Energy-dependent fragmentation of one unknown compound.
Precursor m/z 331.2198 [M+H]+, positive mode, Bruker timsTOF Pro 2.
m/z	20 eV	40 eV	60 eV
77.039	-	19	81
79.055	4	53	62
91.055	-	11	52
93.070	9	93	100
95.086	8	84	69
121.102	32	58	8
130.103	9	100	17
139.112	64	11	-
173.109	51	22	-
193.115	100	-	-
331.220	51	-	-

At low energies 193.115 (C8H15F2N2O+) dominates the spectrum; 93.070 (C7H9+) does so at high energies.
formula	C17H28F2N2O2
smiles	O=C(NCC1CCC(F)(F)CC1)NC1CCOC2(CCCC2)C1
